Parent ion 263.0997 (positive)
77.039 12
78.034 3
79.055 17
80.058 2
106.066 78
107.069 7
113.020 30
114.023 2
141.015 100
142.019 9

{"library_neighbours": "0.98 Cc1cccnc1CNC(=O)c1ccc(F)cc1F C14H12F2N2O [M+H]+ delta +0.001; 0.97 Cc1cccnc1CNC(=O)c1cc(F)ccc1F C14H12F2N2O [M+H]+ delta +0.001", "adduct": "[M+H]+", "formula": "C14H12F2N2O", "name": "2,3-difluoro-N-[(3-methylpyridin-2-yl)methyl]benzamide", "smiles": "Cc1cccnc1CNC(=O)c1cccc(F)c1F", "instrument": "Bruker timsTOF Pro 2", "collision_energy": "40 eV", "ccs": "155.4"}
